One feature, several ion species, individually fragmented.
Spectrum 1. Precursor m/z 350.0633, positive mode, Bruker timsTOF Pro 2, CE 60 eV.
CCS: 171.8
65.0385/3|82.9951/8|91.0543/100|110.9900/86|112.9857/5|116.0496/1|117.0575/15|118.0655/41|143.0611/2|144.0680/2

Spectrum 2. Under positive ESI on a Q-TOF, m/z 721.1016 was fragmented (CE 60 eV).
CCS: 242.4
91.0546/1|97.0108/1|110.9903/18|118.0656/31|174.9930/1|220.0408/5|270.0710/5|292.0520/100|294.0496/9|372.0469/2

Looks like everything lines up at 349.0560 from 350.0633 as [M+H]+, 349.0562 from 721.1016 as [2M+Na]+ neutral.
1. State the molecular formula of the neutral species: C15H15N3O3S2
2. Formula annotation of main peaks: from the [2M+Na]+ precursor, 292.0520 C14H11N3NaOS+, 220.0408 C9H11NNaO2S+, 118.0656 C8H8N+
3. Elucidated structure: CS(=O)(=O)Cc1ccccc1NCc1noc(-c2cccs2)n1
4. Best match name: 2-(methanesulfonylmethyl)-N-{[5-(thiophen-2-yl)-1,2,4-oxadiazol-3-yl]methyl}aniline
